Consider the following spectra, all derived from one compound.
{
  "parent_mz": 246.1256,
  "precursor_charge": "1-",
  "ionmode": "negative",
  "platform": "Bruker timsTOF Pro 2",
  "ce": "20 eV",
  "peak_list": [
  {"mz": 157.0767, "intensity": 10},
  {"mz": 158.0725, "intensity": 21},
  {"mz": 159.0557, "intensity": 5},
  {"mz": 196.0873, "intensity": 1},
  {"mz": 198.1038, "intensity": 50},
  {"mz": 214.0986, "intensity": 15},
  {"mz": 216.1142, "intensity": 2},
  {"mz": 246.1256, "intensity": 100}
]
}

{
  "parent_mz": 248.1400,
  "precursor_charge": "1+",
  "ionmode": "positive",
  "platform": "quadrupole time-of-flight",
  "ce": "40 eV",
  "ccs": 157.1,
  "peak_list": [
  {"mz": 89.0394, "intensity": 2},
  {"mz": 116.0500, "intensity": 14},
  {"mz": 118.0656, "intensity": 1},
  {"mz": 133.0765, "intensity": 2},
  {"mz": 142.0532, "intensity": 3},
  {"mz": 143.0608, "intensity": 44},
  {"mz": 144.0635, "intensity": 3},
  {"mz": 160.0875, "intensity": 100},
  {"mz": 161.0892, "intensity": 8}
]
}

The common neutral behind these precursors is 247.1329 from 246.1256 as [M-H]-, 247.1327 from 248.1400 as [M+H]+.
Formula: C13H17N3O2
Fragments: from the [M+H]+ precursor, 160.0875 C9H10N3+, 143.0608 C9H7N2+
Smiles: Cc1cccc2c(NC(C)(CO)CO)ncnc12
